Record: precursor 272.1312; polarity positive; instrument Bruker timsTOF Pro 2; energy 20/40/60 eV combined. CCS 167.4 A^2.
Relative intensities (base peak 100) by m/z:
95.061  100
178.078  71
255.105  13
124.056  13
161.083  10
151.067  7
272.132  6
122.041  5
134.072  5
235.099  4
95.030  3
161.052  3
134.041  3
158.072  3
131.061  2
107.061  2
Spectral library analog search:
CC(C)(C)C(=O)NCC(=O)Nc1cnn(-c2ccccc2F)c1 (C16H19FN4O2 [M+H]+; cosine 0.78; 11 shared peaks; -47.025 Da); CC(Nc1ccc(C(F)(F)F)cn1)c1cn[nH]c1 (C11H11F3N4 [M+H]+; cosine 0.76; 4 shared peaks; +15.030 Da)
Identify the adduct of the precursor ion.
[M+H]+
MolecularFormula:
C14H14FN5
Annotate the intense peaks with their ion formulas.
255.105 C14H12FN4+; 235.099 C14H11N4+; 178.078 C9H9FN3+; 161.083 C8H9N4+; 161.052 C9H6FN2+; 95.061 C5H7N2+; 95.030 C6H4F+
double_bond_equivalents:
10
Structure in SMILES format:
Cc1cc(CNc2cnn(-c3ccccc3F)c2)[nH]n1
